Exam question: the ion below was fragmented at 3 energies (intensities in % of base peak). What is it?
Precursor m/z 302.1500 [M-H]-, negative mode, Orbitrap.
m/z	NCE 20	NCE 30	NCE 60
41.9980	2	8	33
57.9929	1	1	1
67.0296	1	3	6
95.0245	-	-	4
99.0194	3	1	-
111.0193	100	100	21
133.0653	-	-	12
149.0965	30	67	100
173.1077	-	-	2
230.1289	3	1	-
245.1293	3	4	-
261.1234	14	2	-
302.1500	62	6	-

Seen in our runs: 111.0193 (C4H3N2O2-) tops the low-energy scan, 149.0965 (C10H13O-) tops the high-energy scan.
Fragments	149.0965 C10H13O-; 133.0653 C9H9O-; 111.0193 C4H3N2O2-; 41.9980 CNO-
Formula	C16H21N3O3
Smiles	Cc1nonc1NC(=O)C(C)Oc1ccc(C(C)(C)C)cc1
Name	2-(4-tert-butylphenoxy)-N-(4-methyl-1,2,5-oxadiazol-3-yl)propanamide
